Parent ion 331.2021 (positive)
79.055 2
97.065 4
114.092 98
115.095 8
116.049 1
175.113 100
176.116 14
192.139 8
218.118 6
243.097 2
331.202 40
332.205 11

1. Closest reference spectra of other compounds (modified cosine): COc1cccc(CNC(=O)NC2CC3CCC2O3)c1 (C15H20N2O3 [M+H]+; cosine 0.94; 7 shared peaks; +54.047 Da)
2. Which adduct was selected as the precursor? [M+H]+
3. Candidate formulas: C10H28FN6O3P (+1.1 ppm), C19H26N2O3 (+1.5 ppm), C15H30F3O2P (+3.9 ppm), C17H23FN6 (-6.1 ppm), C19H29ClF2 (+6.8 ppm); 25 CHNOPSFCl formulas within 10 ppm
4. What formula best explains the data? C19H26N2O3
5. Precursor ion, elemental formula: C19H27N2O3+
6. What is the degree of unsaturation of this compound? 8
7. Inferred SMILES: COc1ccc2c(c1)CCCC2CNC(=O)NC1CC2CCC1O2
8. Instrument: Bruker timsTOF Pro 2
9. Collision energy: 20 eV
10. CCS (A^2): 179.3
